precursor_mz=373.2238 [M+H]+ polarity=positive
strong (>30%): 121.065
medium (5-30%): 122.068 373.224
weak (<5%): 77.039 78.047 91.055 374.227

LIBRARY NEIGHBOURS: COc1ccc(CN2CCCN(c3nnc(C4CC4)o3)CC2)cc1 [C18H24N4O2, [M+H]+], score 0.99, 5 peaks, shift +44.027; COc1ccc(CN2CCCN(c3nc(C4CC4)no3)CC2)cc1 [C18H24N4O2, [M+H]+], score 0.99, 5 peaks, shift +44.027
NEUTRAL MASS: 372.2161
FORMULA: C20H28N4O3
DIAGNOSTIC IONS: 121.065 = methoxybenzyl, 91.055 = benzyl/tropylium, 77.039 = phenyl
RDBE: 9
SMILES: COc1ccc(Cn2ccc(NC(=O)N3CC(C)(C)OC(C)(C)C3)n2)cc1
INSTRUMENT: Bruker timsTOF Pro 2
COLLISION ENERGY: 20/40/60 eV combined
CCS: 198.7
